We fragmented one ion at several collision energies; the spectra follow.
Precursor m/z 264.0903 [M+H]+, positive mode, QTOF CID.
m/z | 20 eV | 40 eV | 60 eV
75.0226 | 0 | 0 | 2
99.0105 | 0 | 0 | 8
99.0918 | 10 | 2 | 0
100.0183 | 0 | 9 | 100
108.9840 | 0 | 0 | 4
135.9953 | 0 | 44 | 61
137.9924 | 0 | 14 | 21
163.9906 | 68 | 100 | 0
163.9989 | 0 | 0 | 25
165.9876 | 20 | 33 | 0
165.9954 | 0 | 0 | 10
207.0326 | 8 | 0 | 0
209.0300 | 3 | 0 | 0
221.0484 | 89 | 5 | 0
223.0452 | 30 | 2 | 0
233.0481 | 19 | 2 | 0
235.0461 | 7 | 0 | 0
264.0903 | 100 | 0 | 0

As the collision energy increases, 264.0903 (C13H15ClN3O+) gives way to 100.0183 (C7H2N+) as the dominant ion.
Major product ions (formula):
233.0481 C12H10ClN2O+, 221.0484 C11H10ClN2O+, 163.9906 C8H3ClNO+, 135.9953 C7H3ClN+, 100.0183 C7H2N+, 99.0918 C5H11N2+
Formula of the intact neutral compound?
C13H14ClN3O
Propose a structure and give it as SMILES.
CN1CCN(C(=O)c2ccc(Cl)c(C#N)c2)CC1
